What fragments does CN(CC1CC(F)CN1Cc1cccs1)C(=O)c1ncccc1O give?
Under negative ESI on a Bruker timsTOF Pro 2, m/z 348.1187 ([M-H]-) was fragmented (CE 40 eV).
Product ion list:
[94.0302,17] [C5H4NO-] [97.0111,6] [C5H5S-] [107.0382,51] [C6H5NO-] [135.0586,3] [150.0404,2] [151.0518,100] [C7H7N2O2-] [158.0832,3] [C10H10N2-] [164.0596,3] [C8H8N2O2-] [191.0838,4] [C10H11N2O2-] [295.0773,2] [328.1126,28] [C17H18N3O2S-]
CCS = 180.3
